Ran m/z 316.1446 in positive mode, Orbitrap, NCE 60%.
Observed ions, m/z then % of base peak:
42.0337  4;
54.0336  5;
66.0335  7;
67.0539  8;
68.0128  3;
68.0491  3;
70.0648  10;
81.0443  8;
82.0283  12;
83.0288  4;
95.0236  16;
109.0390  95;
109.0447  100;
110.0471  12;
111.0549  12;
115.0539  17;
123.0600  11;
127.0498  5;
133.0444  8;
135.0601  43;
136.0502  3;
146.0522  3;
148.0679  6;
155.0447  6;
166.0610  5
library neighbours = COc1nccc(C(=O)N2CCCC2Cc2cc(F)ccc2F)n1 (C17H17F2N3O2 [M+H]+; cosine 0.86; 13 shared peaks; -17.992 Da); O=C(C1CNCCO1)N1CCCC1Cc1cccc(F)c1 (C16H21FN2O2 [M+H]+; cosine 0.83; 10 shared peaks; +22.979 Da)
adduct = [M+H]+
formula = C17H18FN3O2
diagnostic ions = 109.0447 = fluorobenzyl; 70.0648 = pyrrolinium (proline/pyrrolidine immonium)
smiles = C(=O)(c1ccnc(OC)n1)N1CCCC1Cc1cccc(F)c1
